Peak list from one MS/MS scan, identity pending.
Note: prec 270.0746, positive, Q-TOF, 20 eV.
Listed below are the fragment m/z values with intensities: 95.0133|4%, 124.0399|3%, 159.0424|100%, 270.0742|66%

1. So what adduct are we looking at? [M+H]+
2. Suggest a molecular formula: C13H10F3NO2
3. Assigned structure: O=C(NCc1ccc(C(F)(F)F)cc1)c1ccco1
